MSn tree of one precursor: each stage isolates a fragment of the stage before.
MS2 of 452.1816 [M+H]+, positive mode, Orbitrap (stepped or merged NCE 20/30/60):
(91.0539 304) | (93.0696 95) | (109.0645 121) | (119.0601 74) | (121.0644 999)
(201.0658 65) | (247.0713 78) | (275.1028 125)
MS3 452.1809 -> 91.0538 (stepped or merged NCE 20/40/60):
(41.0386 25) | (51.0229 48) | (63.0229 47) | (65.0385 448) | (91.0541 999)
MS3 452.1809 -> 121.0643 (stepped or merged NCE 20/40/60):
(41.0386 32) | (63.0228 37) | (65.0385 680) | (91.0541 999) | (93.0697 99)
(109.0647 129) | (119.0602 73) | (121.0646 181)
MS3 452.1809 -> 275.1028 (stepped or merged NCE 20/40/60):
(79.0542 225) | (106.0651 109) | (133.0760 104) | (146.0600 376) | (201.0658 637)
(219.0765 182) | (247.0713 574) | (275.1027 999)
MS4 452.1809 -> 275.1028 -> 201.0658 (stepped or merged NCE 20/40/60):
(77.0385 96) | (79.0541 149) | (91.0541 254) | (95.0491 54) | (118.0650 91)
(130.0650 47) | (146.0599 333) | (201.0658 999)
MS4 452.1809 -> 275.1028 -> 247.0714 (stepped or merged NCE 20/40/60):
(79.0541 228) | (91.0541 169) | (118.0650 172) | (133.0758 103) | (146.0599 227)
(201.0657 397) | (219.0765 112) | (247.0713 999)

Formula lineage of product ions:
C24H26N3O6+ -(C17H19N3O6)-> C7H7+
C24H26N3O6+ -(C16H17N3O5)-> C8H9O+
C24H26N3O6+ -(C10H11NO2)-> C14H15N2O4+ -(C3H6O2)-> C11H9N2O2+
C24H26N3O6+ -(C10H11NO2)-> C14H15N2O4+ -(C2H4)-> C12H11N2O4+
FORMULA: C24H25N3O6
SMILES: CCOC(=O)c1nn(-c2ccc(C)cc2)c(=O)cc1OCC(=O)NCc1ccccc1OC
